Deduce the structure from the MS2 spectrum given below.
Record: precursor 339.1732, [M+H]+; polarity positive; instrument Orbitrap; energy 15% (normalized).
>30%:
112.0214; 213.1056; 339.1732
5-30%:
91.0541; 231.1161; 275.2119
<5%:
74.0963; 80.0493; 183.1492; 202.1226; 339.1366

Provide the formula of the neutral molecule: C17H26N2O3S
Putative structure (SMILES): CCN(CC)C(=O)C1CCN(S(=O)(=O)Cc2ccccc2)CC1
